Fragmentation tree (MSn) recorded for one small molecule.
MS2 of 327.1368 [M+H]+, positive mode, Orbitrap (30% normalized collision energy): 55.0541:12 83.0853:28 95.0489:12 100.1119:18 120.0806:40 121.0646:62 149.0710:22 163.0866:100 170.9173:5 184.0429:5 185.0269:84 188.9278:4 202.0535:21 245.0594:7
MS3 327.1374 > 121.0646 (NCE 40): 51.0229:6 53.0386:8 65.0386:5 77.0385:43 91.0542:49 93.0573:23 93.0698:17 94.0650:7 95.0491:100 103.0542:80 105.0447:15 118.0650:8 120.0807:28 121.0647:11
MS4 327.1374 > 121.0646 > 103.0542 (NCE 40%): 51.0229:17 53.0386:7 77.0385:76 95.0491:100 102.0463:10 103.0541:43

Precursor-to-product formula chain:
C15H23N2O4S+ -(C7H14N2O3S)-> C8H9O+ -(H2O)-> C8H7+
FORMULA: C15H22N2O4S
CLASS: Benzenesulfonamides
SMILES: CC(O)c1ccc(S(=O)(=O)NC(=O)NC2CCCCC2)cc1
NAME: Hydroxyhexamide
